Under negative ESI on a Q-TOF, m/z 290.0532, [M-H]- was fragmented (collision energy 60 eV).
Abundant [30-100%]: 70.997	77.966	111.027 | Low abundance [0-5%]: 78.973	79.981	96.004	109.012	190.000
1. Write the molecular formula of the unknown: C11H17NO4S2
2. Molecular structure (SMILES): O=S(=O)(NC(C(=O)O)C(C)C)c1sc(C)cc1C
